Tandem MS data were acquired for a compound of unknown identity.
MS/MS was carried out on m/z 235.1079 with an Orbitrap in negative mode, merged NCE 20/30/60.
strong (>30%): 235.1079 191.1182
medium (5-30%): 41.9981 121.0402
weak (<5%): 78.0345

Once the [M-H]- adduct is accounted for, M = 235.1079 + 1.0073 = 236.1152 Da.
Only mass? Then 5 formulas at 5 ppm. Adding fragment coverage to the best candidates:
C7H17ClN6O -0.3 ppm, 7%
C6H17N6O2P +0.5 ppm, 11%
C12H16N2O3 -3.9 ppm, 100%
Consensus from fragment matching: C12H16N2O3 (-3.9 ppm error, RDBE 6).
Subformula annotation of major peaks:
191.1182 C11H15N2O-, loss of carbon dioxide (CO2)
121.0402 C6H5N2O-, loss of C6H10O2
78.0345 C5H4N-, loss of C7H11NO3
41.9981 CNO-, loss of C11H15NO2; cyanate
Substructure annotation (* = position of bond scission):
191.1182 *C(C)(NC(=O)c1cccnc1)C(C)C
121.0402 *NC(=O)c1cccnc1
78.0345 *c1cccnc1
The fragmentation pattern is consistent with CC(C)C(C)(NC(=O)c1cccnc1)C(=O)O, formula C12H16N2O3.
